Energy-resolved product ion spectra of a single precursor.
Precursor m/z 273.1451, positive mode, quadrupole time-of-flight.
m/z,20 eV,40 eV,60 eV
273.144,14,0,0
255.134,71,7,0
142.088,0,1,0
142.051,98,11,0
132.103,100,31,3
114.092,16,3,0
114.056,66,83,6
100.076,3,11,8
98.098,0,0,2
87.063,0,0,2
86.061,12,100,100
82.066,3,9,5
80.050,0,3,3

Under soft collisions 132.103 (C6H14NO2+) leads; under hard collisions 86.061 (C4H8NO+) leads.
Q: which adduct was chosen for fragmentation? [M+H]+. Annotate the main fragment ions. 255.134 C12H19N2O4+, 142.051 C6H8NO3+, 132.103 C6H14NO2+, 114.092 C6H12NO+, 114.056 C5H8NO2+, 100.076 C5H10NO+, 86.061 C4H8NO+. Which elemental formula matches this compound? C12H20N2O5. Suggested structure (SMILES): COC1CC(CO)N(C(=O)CN2CCOCC2=O)C1.
